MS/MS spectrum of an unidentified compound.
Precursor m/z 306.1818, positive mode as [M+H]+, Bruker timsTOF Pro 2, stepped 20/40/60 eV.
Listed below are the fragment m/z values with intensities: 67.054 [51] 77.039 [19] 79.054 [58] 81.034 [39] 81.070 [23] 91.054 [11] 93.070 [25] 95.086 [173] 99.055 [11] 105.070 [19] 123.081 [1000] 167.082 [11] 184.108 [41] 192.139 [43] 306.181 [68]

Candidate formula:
C16H23N3O3
Tentative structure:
Cn1cc(OC2COCC2NC(=O)C=C2CCCCC2)cn1
